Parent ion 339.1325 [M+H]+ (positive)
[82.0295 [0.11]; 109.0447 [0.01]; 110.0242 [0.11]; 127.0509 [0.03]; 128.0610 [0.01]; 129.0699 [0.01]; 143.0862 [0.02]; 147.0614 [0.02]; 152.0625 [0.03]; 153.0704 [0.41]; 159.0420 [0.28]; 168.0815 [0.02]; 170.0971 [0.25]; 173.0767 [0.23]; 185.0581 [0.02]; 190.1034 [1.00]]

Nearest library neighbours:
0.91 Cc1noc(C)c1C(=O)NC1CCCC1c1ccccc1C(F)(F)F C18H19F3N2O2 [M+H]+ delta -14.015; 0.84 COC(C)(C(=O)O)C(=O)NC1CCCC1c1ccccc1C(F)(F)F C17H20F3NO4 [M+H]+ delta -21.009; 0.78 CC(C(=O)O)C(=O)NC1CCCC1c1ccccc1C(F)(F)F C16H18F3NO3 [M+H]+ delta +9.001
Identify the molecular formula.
C17H17F3N2O2
Annotation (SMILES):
Cc1cc(C(=O)NC2CCCC2c2ccccc2C(F)(F)F)on1
Instrument:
Bruker timsTOF Pro 2
Which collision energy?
40 eV
